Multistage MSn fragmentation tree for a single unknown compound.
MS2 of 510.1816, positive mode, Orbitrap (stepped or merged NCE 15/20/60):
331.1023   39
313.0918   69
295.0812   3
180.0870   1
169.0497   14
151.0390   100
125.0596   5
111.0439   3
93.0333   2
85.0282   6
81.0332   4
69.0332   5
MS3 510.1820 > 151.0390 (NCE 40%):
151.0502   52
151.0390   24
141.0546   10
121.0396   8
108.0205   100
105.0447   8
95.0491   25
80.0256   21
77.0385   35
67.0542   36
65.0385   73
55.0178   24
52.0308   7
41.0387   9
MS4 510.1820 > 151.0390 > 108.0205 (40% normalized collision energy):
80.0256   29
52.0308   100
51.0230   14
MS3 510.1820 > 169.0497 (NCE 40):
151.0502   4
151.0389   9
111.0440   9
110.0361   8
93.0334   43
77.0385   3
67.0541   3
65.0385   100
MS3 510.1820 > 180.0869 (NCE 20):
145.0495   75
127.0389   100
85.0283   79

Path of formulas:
C20H32NO14+ -(C12H25NO11)-> C8H7O3+ -(C2H3O)-> C6H4O2+
C20H32NO14+ -(C12H23NO10)-> C8H9O4+
adduct: [M+NH4]+
formula: C20H28O14
smiles: COc1cc(C(=O)OCC2OC(OC3(CO)OC(CO)C(O)C3O)C(O)C(O)C2O)ccc1O
name: 6-O-Vanilloylsucrose
